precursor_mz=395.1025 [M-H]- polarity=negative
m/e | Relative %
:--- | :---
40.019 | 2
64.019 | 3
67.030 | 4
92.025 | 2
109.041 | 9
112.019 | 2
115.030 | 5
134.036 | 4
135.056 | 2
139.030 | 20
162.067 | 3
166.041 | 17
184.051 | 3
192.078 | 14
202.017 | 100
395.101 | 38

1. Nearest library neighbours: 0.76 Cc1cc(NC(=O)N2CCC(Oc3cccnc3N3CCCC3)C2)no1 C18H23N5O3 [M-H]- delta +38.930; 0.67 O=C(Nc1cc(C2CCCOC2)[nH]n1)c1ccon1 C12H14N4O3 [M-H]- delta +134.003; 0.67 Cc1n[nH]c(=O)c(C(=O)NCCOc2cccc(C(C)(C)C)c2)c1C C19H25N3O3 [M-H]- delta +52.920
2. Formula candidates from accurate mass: C19H17ClN6O2 (-0.9 ppm), C9H23ClF2N8OS2 (+1.2 ppm), C20H12N8O2 (+3.7 ppm), C17H21F4O4P (-4.0 ppm); 95 CHNOPSFCl formulas within 5 ppm
3. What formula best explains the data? C19H17ClN6O2
4. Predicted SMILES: CC(=O)c1cc(C(=O)NC(C)Cn2ccc(-c3ccc(C#N)c(Cl)c3)n2)[nH]n1
5. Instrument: Orbitrap ID-X, MSn scans merged into one pseudo-MS2
6. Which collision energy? merged NCE 20/30/40/60
